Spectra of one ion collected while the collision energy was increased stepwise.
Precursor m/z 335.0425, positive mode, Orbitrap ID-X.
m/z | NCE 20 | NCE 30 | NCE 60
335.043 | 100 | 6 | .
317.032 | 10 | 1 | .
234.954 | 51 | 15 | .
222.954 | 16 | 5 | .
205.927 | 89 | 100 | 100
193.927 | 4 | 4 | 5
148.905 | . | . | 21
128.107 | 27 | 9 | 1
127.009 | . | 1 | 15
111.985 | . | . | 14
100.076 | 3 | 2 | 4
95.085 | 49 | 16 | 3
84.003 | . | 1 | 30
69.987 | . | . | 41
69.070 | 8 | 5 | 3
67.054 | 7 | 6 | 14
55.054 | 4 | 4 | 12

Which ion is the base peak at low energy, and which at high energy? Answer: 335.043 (C12H20BrN2O2S+) and 205.927 (C5H5BrNOS+), respectively.
{"adduct": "[M+H]+", "fragments": "317.032 C12H18BrN2OS+; 234.954 C6H8BrN2OS+; 222.954 C5H8BrN2OS+; 205.927 C5H5BrNOS+; 128.107 C7H14NO+; 127.009 C5H5NOS+; 111.985 C4H2NOS+; 95.085 C7H11+", "formula": "C12H19BrN2O2S", "smiles": "COc1nsc(CNCC(CO)CC2CC2)c1Br"}
